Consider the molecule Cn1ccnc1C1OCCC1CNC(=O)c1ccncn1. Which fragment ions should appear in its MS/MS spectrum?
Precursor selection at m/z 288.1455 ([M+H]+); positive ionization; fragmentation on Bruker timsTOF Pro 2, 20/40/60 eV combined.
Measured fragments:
288.1464 [1000]
153.1032 [469]
165.1032 [249]
135.0926 [167]
133.0770 [106]
134.0846 [96]
147.0925 [91]
123.0926 [90]
122.0847 [81]
79.0302 [78]
107.0615 [77]
136.0514 [55]
95.0615 [53]
121.0770 [50]
190.0985 [43]
Collision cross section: 164.8
